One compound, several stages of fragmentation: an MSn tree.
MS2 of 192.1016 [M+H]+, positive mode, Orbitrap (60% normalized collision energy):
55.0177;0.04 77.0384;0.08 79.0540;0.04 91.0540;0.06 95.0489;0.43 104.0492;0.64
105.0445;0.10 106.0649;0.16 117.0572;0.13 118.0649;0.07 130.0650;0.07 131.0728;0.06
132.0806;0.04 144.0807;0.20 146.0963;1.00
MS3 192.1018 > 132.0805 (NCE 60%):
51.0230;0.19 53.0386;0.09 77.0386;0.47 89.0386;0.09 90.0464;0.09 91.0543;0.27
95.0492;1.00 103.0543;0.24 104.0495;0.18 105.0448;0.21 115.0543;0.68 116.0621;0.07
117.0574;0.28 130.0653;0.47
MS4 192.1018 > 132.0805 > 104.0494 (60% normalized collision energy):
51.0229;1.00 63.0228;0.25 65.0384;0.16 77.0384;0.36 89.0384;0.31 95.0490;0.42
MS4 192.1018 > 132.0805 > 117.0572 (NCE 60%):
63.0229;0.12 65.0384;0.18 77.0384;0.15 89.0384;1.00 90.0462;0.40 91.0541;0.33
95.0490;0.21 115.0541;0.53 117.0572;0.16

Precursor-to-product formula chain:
C11H14NO2+ -(C2H4O2)-> C9H10N+ -(C2H4)-> C7H6N+
C11H14NO2+ -(C2H4O2)-> C9H10N+ -(CH3)-> C8H7N+
Molecular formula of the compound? C11H13NO2. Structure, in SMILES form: O=C(O)C1CCCN1c1ccccc1.
